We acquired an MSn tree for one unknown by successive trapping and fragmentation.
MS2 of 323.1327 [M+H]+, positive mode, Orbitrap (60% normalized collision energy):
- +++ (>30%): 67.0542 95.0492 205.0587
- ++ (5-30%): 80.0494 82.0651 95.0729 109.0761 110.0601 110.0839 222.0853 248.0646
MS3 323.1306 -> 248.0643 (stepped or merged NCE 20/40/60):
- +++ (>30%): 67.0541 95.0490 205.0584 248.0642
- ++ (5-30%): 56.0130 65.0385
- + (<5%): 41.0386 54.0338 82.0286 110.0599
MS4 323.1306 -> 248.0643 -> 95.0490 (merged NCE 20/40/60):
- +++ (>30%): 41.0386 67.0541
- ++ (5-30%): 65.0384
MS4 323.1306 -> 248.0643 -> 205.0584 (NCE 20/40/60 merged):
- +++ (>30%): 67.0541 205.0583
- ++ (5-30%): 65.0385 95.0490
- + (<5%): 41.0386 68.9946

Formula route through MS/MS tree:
C12H18F3N4O3+ -(C3H9NO)-> C9H9F3N3O2+ -(C3H2F3N3O)-> C6H7O+
C12H18F3N4O3+ -(C3H9NO)-> C9H9F3N3O2+ -(CHNO)-> C8H8F3N2O+
Anyone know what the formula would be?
C12H17F3N4O3
Structure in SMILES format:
COCCNC(=O)N1CCC(c2nnc(C(F)(F)F)o2)CC1
